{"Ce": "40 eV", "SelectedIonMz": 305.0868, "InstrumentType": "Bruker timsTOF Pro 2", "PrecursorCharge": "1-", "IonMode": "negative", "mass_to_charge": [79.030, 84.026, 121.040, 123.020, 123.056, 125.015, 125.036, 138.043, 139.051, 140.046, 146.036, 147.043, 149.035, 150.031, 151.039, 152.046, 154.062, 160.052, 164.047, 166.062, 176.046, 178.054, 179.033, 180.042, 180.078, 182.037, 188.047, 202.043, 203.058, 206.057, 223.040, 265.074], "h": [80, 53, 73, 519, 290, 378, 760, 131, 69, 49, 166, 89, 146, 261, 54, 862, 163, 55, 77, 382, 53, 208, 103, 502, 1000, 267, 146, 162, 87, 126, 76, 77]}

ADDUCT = [M-H]-
FORMULA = C11H13F3N4O3
SMILES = Cn1c(=O)cc(N2CCN(CC(F)(F)F)C(=O)C2)[nH]c1=O
